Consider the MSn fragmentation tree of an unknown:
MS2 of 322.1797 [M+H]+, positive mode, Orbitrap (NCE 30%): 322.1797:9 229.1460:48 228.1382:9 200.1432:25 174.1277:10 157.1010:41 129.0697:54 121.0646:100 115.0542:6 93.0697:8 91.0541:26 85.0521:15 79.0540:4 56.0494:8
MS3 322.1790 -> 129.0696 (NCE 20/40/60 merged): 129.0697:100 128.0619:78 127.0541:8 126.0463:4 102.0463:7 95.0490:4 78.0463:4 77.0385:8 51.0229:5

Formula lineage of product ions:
C21H24NO2+ -(C11H15NO2)-> C10H9+
{"formula": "C21H23NO2", "smiles": "CC(Oc1ccccc1)C(=O)N1CC2(CC(c3ccccc3)C2)C1"}
